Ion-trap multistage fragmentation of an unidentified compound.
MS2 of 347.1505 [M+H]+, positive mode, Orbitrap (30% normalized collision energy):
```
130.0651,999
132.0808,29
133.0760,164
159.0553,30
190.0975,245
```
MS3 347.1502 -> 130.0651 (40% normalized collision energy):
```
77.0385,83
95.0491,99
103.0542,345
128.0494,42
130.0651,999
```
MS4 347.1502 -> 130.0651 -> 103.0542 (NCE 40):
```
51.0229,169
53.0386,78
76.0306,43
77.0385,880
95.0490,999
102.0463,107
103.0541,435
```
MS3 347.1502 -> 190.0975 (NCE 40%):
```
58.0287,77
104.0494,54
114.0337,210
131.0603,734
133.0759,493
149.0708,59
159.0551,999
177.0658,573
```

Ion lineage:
C20H19N4O2+ -(C11H11N3O2)-> C9H8N+ -(CHN)-> C8H7+
C20H19N4O2+ -(C10H7NO)-> C10H12N3O+
- Formula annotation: C20H18N4O2
- Connectivity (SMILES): CNC(=O)c1cc2cc(NC(=O)Cc3c[nH]c4ccccc34)ccc2[nH]1
